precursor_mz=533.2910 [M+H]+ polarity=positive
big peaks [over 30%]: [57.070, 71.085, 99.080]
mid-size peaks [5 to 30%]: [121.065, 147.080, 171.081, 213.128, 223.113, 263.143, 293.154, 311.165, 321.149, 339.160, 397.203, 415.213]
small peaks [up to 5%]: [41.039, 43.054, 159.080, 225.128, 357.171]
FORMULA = C30H41FO7
FRAGMENTS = 321.149 C21H21O3+; 147.080 C10H11O+; 99.080 C6H11O+; 71.085 C5H11+; 57.070 C4H9+
CLASS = Lipids and lipid-like molecules > Steroids and steroid derivatives > Pregnane steroids
GROUPS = ester, ketone, alcohol, steroid-type tetracycle
SMILES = CC(C)(C)CC(=O)OCC(=O)C12OC(C)(C)OC1CC1C3CCC4=CC(=O)C=CC4(C)C3(F)C(O)CC12C
NAME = Triamcinolone hexacetonide
INSTRUMENT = Orbitrap ID-X, MSn scans merged into one pseudo-MS2
COLLISION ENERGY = merged NCE 20/30/40/60
